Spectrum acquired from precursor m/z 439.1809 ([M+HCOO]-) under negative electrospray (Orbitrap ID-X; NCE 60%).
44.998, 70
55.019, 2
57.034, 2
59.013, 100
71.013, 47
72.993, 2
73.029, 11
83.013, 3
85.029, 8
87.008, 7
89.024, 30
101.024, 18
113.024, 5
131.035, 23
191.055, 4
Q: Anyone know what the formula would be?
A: C17H30O10
Q: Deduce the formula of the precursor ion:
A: C18H31O12-
Q: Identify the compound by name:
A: (Z)-3-Hexenylvicianoside
Q: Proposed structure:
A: CCC=CCCOC1OC(COC2OCC(O)C(O)C2O)C(O)C(O)C1O
